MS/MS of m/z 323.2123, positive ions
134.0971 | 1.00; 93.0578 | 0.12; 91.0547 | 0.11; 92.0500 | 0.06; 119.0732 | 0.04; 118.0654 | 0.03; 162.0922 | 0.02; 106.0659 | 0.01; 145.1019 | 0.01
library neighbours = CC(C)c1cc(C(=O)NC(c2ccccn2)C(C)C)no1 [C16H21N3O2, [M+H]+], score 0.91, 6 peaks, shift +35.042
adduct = [M+H]+
neutral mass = 322.2045
formula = C21H26N2O
fragments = 134.0971 C9H12N+; 119.0732 C8H9N+; 118.0654 C8H8N+; 93.0578 C6H7N+; 92.0500 C6H6N+; 91.0547 C7H7+
groups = amide; benzene ring; pyridine
smiles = c1ccnc(C(CCC)C(=O)NCC2(c3ccccc3)CCC2)c1
name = N-[(1-phenylcyclobutyl)methyl]-2-(pyridin-2-yl)pentanamide
instrument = Bruker timsTOF Pro 2
collision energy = 40 eV
ccs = 181.5
